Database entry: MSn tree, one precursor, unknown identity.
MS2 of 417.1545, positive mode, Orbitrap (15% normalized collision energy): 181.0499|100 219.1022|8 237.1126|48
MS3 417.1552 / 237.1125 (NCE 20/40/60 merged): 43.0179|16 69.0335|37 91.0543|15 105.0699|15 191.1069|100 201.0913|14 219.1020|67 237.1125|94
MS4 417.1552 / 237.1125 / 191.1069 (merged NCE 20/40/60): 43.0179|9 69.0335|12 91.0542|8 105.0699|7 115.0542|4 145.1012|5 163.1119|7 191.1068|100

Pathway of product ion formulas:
C22H25O8+, minus C9H8O4 gives C13H17O4+, minus CH2O2 gives C12H15O2+
Adduct	[M+H]+
Formula	C22H24O8
Smiles	CC=CC1=CC2=C(CO1)C(=O)C(C)(O)C(OC(=O)c1c(O)cc(OC)c(O)c1C)C2
